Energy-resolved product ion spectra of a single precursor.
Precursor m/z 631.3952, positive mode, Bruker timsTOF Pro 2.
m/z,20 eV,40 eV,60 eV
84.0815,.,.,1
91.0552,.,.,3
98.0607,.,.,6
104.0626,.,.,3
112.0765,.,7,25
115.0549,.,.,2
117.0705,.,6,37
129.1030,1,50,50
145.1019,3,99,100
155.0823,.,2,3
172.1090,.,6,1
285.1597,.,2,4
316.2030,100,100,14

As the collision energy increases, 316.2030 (C18H26N3O2+) gives way to 145.1019 (C11H13+) as the dominant ion.
Adduct: [2M+H]+
Fragments: 316.2030 C18H26N3O2+, 145.1019 C11H13+, 129.1030 C6H13N2O+, 117.0705 C9H9+, 112.0765 C6H10NO+
Formula: C18H25N3O2
Smiles: CN1CC(NC(=O)NCc2ccc(C3CCC3)cc2)CCC1=O
